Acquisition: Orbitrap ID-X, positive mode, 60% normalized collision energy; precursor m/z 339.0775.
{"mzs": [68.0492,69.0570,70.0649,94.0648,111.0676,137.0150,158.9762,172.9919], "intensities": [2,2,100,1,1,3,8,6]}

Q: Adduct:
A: [M+H]+
Q: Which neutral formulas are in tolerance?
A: C11H19N2O6PS (+0.2 ppm), C10H12F6N2O4 (+0.3 ppm), C15H16Cl2N4O (+0.3 ppm), C12H12FN6O3P (+2.9 ppm), C13H20ClFN2OS2 (+3.7 ppm); 58 CHNOPSFCl formulas within 5 ppm
Q: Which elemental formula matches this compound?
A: C15H16Cl2N4O
Q: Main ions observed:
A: 172.9919 C8H7Cl2+; 158.9762 C7H5Cl2+; 137.0150 C8H6Cl+; 70.0649 C4H8N+
Q: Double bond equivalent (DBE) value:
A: 9
Q: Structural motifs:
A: amide, benzene ring, pyrrolidine, aryl chloride
Q: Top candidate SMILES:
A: O=C(CCc1ccc(Cl)c(Cl)c1)N1CCC(n2ccnn2)C1
